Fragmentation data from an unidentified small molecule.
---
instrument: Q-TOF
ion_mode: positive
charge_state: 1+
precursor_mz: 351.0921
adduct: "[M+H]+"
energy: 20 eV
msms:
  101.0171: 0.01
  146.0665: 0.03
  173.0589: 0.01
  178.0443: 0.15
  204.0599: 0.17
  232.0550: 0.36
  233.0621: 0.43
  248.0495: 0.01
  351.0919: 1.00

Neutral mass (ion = [M+H]+): 351.0921 - 1.0073 = 350.0848 Da.
Elemental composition C18H14N4O2S (+3.1 ppm, RDBE 14), picked from 118 formulas within 10 ppm.
Breaking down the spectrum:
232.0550 C11H10N3OS+, loss of C7H5NO
204.0599 C10H10N3S+, loss of C8H5NO2
178.0443 C8H8N3S+, loss of C10H7NO2
The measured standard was 2-(4-cyanophenoxy)-N-(3-phenyl-1,2,4-thiadiazol-5-yl)propanamide (C18H14N4O2S), SMILES CC(Oc1ccc(C#N)cc1)C(=O)Nc1nc(-c2ccccc2)ns1.
Isomeric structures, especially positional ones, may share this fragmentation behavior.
